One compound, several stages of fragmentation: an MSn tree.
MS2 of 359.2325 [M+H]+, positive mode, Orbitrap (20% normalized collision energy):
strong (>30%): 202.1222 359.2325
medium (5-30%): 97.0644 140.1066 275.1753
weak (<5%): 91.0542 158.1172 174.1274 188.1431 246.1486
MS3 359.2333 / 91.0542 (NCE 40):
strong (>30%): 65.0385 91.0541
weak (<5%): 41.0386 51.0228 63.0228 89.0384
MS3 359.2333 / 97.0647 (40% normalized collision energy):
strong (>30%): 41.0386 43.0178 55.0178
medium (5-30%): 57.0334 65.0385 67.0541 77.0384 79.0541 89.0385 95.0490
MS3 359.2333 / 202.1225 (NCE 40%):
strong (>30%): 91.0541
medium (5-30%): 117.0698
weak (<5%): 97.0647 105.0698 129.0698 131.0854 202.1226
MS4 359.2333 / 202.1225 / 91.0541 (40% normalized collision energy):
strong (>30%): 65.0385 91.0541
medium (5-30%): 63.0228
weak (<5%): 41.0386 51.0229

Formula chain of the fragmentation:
C21H31N2O3+, minus C14H24N2O3 gives C7H7+
C21H31N2O3+, minus C15H22N2O2 gives C6H9O+
C21H31N2O3+, minus C8H15NO2 gives C13H16NO+, minus C6H9NO gives C7H7+
- What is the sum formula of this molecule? C21H30N2O3
- Structural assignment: O=C(N1CCC(Cc2ccccc2)CC1)N1CCOC2(CCCOC2)C1
